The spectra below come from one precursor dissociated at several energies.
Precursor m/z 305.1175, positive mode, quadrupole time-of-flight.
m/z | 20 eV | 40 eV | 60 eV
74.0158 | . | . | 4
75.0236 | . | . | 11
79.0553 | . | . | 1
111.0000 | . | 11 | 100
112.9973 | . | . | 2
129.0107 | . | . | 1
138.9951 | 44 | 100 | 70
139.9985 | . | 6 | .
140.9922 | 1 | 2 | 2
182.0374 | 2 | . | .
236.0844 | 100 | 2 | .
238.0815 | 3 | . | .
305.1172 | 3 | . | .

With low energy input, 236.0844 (C13H15ClNO+) is the prominent product ion; with high energy input, 111.0000 (C6H4Cl+) is.
- Identify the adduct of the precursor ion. [M+H]+
- What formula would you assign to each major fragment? 236.0844 C13H15ClNO+; 138.9951 C7H4ClO+; 111.0000 C6H4Cl+; 75.0236 C6H3+
- Top-ranked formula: C15H17ClN4O
- Structure, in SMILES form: O=C(c1ccccc1Cl)N1CCCC(n2ccnn2)CC1
